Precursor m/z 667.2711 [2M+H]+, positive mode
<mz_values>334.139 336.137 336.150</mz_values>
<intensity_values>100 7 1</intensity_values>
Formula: C17H20FN3OS
Instrument: Bruker timsTOF Pro 2
Collision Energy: 40 eV
Ccs: 252.4
